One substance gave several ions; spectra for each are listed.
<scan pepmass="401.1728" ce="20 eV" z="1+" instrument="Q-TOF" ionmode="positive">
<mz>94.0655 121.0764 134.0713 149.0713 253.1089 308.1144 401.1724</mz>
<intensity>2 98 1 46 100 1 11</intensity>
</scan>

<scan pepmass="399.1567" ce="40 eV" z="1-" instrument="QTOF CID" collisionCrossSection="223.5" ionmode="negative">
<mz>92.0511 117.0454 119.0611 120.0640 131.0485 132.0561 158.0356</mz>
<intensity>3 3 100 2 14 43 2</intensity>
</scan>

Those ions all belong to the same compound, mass 400.1655 from 401.1728 as [M+H]+; 400.1640 from 399.1567 as [M-H]-.
1. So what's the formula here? C22H20N6O2
2. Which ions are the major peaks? from the [M+H]+ precursor, 253.1089 C14H13N4O+, 121.0764 C7H9N2+
3. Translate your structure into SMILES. O=C(Nc1ccccc1)Nc1ccc(-c2noc(C3CCc4cn[nH]c4C3)n2)cc1
4. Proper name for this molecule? 3-phenyl-1-{4-[5-(4,5,6,7-tetrahydro-1H-indazol-6-yl)-1,2,4-oxadiazol-3-yl]phenyl}urea
